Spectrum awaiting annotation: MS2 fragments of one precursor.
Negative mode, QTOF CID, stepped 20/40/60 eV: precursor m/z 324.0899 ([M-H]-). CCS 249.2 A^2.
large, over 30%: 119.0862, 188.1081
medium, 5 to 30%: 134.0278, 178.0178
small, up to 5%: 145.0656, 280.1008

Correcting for [M-H]-, the parent compound comes out at 324.0899 + 1.0073 = 325.0972 Da.
55 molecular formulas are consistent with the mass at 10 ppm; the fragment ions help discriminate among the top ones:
C17H16N3O2P -2.6 ppm, 100%
C15H19NO5S -3.7 ppm, 100%
C11H15N7O3S +4.5 ppm, 100%
C13H13F2N5O3 -4.5 ppm, 100%
Both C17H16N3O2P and C15H19NO5S rationalize the MS/MS pattern to the same extent, and the correct formula is C15H19NO5S (-3.7 ppm, RDBE 7).
Top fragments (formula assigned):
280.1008 C14H18NO3S-, loss of carbon dioxide (CO2)
188.1081 C12H14NO-, loss of C3H4O4S
178.0178 C5H8NO4S-, loss of C10H10O
134.0278 C4H8NO2S-, loss of C11H10O3
119.0862 C9H11-, loss of C6H7NO5S
Proposed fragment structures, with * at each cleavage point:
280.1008 *C1CS(=O)(=O)CCN1C(=O)Cc1ccccc1CC
188.1081 *CCN(*)C(=O)Cc1ccccc1CC
178.0178 *N1CCS(=O)(=O)CC1C(=O)O
134.0278 *C1CS(=O)(=O)CCN1*
Formula C15H19NO5S - structure CCc1ccccc1CC(=O)N1CCS(=O)(=O)CC1C(=O)O.
